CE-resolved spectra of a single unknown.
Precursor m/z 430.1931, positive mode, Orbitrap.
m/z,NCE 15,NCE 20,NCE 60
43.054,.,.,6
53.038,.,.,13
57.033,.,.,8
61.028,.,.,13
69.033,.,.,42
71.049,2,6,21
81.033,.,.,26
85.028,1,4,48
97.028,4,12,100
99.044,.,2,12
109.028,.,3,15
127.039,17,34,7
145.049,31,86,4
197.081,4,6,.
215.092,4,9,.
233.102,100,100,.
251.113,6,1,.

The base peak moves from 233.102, C10H17O6+, at the lowest energy to 97.028, C5H5O2+, at the highest.
{"adduct": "[M+NH4]+", "fragments": "233.102 C10H17O6+, 145.049 C6H9O4+, 127.039 C6H7O3+, 109.028 C6H5O2+, 99.044 C5H7O2+, 97.028 C5H5O2+, 85.028 C4H5O2+, 81.033 C5H5O+", "formula": "C16H28O12", "class": "Organooxygen compounds / Carbohydrates and carbohydrate conjugates", "name": "alpha-D-Glucopyranoside, alpha-D-glucopyranosyl, 3-(2-methylpropanoate)", "smiles": "CC(C)C(=O)OC1C(O)C(CO)OC(OC2OC(CO)C(O)C(O)C2O)C1O"}
